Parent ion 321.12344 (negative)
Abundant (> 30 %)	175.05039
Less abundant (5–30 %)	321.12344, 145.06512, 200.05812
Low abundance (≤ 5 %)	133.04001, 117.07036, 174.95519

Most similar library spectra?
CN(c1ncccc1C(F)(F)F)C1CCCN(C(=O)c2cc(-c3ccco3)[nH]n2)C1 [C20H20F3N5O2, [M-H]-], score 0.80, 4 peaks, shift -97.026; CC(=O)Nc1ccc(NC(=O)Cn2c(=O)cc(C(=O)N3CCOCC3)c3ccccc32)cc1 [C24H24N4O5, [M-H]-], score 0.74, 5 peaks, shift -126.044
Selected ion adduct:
[M-H]-
Exact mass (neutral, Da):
322.1317
Which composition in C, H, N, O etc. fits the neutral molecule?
C19H18N2O3
What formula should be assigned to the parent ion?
C19H17N2O3-
Product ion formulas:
175.05039 C9H7N2O2-, 145.06512 C10H9O-, 133.04001 C7H5N2O-
Structural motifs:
amide; benzene ring; furan
What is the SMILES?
CC(=O)Nc1ccc(NC(=O)c2oc3ccc(C)cc3c2C)cc1
MS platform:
Orbitrap ID-X
Collision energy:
30% (normalized)
